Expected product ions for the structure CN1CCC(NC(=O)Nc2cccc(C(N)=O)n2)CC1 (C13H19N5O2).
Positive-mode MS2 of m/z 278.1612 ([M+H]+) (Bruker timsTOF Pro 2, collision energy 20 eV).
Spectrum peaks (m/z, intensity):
- 93.045 | 0.034,
- 98.097 | 0.092,
- 115.124 | 0.262,
- 119.024 | 0.040,
- 121.040 | 0.110,
- 138.067 | 1.000,
- 141.103 | 0.889,
- 147.020 | 0.128,
- 164.046 | 0.913,
- 278.162 | 0.208
